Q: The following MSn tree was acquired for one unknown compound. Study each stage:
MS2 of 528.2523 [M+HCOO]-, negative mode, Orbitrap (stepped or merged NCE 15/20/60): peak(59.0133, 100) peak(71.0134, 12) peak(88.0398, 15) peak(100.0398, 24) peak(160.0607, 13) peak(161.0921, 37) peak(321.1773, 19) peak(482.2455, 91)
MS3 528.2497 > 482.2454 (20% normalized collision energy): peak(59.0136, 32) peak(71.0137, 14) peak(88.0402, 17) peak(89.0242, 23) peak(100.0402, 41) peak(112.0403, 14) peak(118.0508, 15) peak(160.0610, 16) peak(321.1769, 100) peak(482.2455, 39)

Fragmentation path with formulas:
C19H38N5O12- -(CH2O2)-> C18H36N5O10-
FORMULA	C18H37N5O10
CLASS	Carbohydrates and carbohydrate conjugates
NAME	bekanamycin
SMILES	NCC1OC(OC2C(N)CC(N)C(OC3OC(CO)C(O)C(N)C3O)C2O)C(N)C(O)C1O
